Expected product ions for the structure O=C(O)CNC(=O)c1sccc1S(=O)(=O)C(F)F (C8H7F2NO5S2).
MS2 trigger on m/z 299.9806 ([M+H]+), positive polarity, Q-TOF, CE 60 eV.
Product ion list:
69.9868 6
77.0031 40
81.9878 60
83.9674 24
86.9912 33
98.9894 10
102.9681 19
109.9826 100 C5H2OS+
125.9774 16
130.9633 16
157.9498 7
174.9527 24
